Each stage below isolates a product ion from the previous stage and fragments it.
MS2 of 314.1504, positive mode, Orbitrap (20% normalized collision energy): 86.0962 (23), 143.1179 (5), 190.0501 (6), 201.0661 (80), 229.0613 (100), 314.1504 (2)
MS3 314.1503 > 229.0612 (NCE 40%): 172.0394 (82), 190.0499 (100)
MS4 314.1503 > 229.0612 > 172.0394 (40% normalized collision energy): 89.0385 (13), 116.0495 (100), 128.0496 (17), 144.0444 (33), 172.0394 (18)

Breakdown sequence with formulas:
C17H20N3O3+ -(C5H11N)-> C12H9N2O3+ -(C2H3NO)-> C10H6NO2+
Ionization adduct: [M+H]+
Write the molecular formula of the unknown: C17H19N3O3
2D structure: CC1CCN(C(=O)CNC(=O)c2c[nH]c3ccccc3c2=O)C1
